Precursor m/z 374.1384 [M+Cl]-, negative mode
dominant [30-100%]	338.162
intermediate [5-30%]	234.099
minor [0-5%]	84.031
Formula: C18H21N5O2
Fragments: 338.162 C18H20N5O2-; 234.099 C10H12N5O2-; 84.031 CH2N5-
Groups: benzene ring
Smiles: CCOc1cccc(CNc2nn[nH]n2)c1OCc1ccc(C)cc1
Name: N-{3-ethoxy-2-[(4-methylbenzyl)oxy]benzyl}-2H-tetrazol-5-amine
Instrument: Orbitrap ID-X
Collision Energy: NCE 20%
